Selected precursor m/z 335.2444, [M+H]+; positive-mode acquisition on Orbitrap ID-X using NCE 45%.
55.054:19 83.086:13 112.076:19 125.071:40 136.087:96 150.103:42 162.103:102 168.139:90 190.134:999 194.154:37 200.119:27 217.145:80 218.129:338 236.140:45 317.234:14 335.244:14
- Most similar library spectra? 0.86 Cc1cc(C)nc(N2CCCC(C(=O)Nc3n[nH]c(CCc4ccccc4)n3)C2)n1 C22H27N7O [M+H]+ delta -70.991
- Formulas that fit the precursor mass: C18H30N4O2 (+0.7 ppm), C18H38OS2 (+2.1 ppm), C15H31FN4O3 (-2.7 ppm), C17H34O6 (+4.7 ppm); 8 CHNOPSFCl formulas within 5 ppm
- Top-ranked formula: C18H30N4O2
- Major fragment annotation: 218.129 C12H16N3O+, 190.134 C11H16N3+, 162.103 C9H12N3+
- Neutral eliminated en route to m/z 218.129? C6H15NO
- Which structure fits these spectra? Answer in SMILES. CCC(C)C(CO)NC(=O)C1CCCN(c2nc(C)cc(C)n2)C1
